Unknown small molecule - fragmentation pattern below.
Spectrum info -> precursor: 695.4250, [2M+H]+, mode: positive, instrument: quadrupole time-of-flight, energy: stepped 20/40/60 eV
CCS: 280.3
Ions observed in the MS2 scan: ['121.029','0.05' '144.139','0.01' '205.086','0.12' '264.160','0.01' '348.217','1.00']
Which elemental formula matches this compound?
C20H29NO4
Structure, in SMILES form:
CC(C)C1(CO)CCN(C(=O)c2ccc(OC3CCOCC3)cc2)C1
